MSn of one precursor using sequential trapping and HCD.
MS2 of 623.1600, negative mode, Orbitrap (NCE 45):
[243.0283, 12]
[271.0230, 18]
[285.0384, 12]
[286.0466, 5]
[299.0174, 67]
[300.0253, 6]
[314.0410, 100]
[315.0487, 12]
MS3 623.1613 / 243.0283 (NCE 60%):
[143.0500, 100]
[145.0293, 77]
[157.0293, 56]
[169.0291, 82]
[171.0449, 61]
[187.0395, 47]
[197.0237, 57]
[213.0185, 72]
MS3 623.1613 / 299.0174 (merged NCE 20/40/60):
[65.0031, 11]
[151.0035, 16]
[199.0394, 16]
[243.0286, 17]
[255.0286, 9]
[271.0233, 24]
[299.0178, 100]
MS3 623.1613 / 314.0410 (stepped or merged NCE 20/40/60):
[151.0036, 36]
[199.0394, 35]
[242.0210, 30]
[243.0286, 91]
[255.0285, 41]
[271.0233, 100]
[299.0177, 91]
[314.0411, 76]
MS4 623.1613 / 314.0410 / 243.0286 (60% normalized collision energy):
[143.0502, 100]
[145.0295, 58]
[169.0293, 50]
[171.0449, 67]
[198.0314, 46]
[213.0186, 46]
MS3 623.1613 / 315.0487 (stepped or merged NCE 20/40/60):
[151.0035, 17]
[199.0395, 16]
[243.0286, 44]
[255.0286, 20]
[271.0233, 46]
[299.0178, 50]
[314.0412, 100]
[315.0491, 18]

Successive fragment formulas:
C28H31O16-, minus C13H24O9 gives C15H7O7-
C28H31O16-, minus C12H21O9 gives C16H10O7-
C28H31O16-, minus C12H20O9 gives C16H11O7-
- Which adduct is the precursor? [M-H]-
- Empirical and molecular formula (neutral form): C28H32O16
- Ontology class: Phenylpropanoids and polyketides > Flavonoids > Flavonoid glycosides
- Predicted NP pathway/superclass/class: Shikimates and Phenylpropanoids; Flavonoids; Flavonols
- Common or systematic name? Isorhamnetin 3-neohesperidoside
- Write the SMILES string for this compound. COc1cc(-c2oc3cc(O)cc(O)c3c(=O)c2OC2OC(CO)C(O)C(O)C2OC2OC(C)C(O)C(O)C2O)ccc1O
- Source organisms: Calendula officinalis, Zea mays
